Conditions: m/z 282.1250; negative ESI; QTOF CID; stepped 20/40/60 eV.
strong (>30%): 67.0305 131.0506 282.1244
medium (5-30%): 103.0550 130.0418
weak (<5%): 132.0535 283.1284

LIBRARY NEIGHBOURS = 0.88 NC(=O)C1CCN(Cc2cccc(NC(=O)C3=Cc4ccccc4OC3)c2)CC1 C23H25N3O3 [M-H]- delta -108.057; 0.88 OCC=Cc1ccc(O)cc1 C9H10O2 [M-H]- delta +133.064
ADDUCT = [M-H]-
FORMULA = C16H17N3O2
RDBE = 10
SMILES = CC(Cn1cccn1)NC(=O)C1=Cc2ccccc2OC1
